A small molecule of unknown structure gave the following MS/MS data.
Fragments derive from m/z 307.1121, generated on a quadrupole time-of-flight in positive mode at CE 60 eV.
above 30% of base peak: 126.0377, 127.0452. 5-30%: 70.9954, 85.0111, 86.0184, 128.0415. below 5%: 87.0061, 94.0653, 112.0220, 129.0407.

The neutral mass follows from [M+H]+ as 307.1121 - 1.0073 = 306.1048 Da.
Within 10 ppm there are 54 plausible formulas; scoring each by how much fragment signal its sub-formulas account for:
C8H18N8OS2 +1.1 ppm, 99%
C15H18N2O3S +3.3 ppm, 98%
C13H20F2N2S2 +4.0 ppm, 98%
C9H19N6O2PS +6.7 ppm, 100%
The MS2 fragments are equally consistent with C15H18N2O3S and with C9H19N6O2PS; C15H18N2O3S is the formula (+3.3 ppm, RDBE 8).
Working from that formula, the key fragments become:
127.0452 C6H9NS+, loss of C9H10NO3
126.0377 C6H8NS+, loss of C9H11NO3
112.0220 C5H6NS+, loss of C10H13NO3
94.0653 C6H8N+, loss of C9H11NO3S
Cleaved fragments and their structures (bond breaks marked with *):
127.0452 *Cc1sc(C)nc1C
126.0377 *Cc1sc(C)nc1C
112.0220 *c1sc(C)nc1C
94.0653 *Nc1ccc(*)cc1
Correct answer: COCC(=O)Nc1ccc(OCc2sc(C)nc2C)cc1 with formula C15H18N2O3S
